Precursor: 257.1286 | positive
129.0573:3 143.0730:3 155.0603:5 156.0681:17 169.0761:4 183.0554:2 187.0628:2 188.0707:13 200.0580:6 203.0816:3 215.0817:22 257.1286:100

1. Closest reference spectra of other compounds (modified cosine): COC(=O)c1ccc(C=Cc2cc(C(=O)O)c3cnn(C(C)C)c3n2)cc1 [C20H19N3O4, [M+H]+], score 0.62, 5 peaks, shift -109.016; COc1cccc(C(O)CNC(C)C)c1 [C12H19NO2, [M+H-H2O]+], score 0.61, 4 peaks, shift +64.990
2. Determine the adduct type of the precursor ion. [M+H]+
3. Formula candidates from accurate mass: C15H16N2O2 (+0.6 ppm), C12H20ClF3 (+3.0 ppm), C10H19F3N2S (-3.0 ppm); 10 CHNOPSFCl formulas within 5 ppm
4. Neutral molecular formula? C15H16N2O2
5. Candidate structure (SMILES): n1ccc(N2CCCC2)c2cc(C(=O)OC)ccc12
6. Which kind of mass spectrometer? Orbitrap ID-X
7. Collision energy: merged NCE 20/60
